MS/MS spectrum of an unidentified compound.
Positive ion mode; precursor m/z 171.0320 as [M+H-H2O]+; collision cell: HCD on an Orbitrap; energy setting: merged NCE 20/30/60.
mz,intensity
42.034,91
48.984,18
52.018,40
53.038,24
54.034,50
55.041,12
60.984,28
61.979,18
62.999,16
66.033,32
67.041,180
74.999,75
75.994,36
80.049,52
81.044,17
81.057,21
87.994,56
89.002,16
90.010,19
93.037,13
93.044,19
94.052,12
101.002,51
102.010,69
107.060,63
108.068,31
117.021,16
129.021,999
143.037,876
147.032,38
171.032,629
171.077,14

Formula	C7H9ClN2O2
Groups	carboxylic acid; pyrazole; aryl chloride
Smiles	Cn1cc(Cl)c(CCC(=O)O)n1
